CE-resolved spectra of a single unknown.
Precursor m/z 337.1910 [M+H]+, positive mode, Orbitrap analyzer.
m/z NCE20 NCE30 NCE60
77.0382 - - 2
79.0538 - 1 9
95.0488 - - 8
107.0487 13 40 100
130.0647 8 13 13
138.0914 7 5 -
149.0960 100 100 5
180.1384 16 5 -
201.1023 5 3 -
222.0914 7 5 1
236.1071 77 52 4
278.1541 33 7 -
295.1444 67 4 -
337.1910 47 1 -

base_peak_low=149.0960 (C10H13O+); base_peak_high=107.0487 (C7H7O+)
Molecular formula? C21H24N2O2. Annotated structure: CC(C)Oc1cccc(CN(C)C(=O)Cc2c[nH]c3ccccc23)c1.
